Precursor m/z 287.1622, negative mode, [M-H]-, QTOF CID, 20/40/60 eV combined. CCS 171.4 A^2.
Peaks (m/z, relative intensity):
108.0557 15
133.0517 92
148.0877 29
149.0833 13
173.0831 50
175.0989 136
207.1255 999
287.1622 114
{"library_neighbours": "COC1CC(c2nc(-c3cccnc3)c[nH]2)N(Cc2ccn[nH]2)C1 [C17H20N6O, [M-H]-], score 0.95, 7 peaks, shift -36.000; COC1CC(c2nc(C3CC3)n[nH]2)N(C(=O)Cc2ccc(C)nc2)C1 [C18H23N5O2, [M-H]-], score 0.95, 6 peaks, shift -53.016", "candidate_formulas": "C14H20N6O (-1.3 ppm), C13H25ClN4O (-7.7 ppm), C8H22F2N6O3 (-9.3 ppm), C16H26F2S (-9.9 ppm); 14 CHNOPSFCl formulas within 10 ppm", "formula": "C14H20N6O", "fragments": "207.1255 C10H15N4O-, 175.0989 C9H11N4-, 173.0831 C9H9N4-, 133.0517 C6H5N4-", "smiles": "COC1CC(c2nc(C3CC3)n[nH]2)N(Cc2ccn[nH]2)C1"}
